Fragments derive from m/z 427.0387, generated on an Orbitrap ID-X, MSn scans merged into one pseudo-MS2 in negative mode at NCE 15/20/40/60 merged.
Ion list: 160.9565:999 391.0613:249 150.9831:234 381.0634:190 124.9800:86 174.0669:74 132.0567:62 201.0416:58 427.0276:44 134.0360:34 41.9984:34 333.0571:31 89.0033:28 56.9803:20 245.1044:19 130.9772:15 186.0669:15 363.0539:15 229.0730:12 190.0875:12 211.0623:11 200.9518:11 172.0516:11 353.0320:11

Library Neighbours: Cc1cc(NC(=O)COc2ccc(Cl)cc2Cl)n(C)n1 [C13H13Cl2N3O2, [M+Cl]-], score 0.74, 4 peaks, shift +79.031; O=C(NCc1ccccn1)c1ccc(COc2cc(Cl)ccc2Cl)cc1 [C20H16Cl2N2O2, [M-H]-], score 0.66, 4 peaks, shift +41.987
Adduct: [M+Cl]-
Formula: C19H18Cl2N2O3
Fragments: 391.0613 C19H17Cl2N2O3-, 333.0571 C17H15Cl2N2O-, 160.9565 C6H3Cl2O-, 124.9800 C6H2ClO-, 41.9984 CNO-
Diagnostic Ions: 41.9984 = cyanate
Rdbe: 11
Groups: amide, lactam, benzene ring, aryl chloride
Smiles: O=C(COc1ccc(Cl)cc1Cl)Nc1cccc(N2CCCCC2=O)c1
